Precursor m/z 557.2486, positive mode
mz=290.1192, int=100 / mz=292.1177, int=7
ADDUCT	[2M+Na]+
FORMULA	C14H21NO2S
FRAGMENTS	290.1192 C14H21NNaO2S+
INSTRUMENT	Bruker timsTOF Pro 2
COLLISION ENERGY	20 eV
CCS	225.7
